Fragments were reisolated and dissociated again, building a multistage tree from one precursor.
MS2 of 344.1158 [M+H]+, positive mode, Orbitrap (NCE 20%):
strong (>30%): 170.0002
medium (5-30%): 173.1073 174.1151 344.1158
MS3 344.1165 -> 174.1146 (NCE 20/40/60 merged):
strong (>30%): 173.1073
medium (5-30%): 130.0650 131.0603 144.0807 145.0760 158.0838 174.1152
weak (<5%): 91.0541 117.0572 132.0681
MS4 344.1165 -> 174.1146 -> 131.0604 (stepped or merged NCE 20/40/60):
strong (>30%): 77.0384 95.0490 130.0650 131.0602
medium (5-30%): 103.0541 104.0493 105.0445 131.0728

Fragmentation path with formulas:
C18H19ClN3O2+ -(C7H5ClNO2)-> C11H14N2+ -(C3H7)-> C8H7N2+
Question: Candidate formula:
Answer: C18H18ClN3O2
Question: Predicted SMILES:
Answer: COc1ncc(C(=O)N2CCN(C3CC3)c3ccccc32)cc1Cl
